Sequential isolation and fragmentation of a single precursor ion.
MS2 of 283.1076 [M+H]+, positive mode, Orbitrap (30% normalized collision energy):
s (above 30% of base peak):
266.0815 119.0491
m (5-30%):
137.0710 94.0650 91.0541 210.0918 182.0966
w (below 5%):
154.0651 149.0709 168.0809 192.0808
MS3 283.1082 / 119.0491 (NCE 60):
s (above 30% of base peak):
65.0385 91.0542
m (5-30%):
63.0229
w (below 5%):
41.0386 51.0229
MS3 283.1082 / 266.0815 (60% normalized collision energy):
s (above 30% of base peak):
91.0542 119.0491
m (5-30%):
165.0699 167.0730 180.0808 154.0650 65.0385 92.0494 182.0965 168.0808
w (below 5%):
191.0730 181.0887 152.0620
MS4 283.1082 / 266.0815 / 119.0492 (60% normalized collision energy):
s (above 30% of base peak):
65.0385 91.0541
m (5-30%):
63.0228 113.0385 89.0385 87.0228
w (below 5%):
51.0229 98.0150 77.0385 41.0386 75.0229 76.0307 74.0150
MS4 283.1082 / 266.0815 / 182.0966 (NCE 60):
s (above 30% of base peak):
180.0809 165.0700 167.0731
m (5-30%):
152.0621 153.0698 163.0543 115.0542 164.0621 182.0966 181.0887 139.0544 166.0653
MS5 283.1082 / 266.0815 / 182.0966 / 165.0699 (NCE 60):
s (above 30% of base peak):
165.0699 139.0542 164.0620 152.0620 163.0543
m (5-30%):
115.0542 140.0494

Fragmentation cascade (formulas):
C16H15N2O3+, minus C8H8N2O2 gives C8H7O+
C16H15N2O3+, minus H3N gives C16H12NO3+, minus C8H5NO2 gives C8H7O+
C16H15N2O3+, minus H3N gives C16H12NO3+, minus C3O3 gives C13H12N+, minus H3N gives C13H9+
Suggest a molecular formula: C16H14N2O3
Assigned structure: NC(=O)c1cccc(NC(=O)C2COc3ccccc32)c1
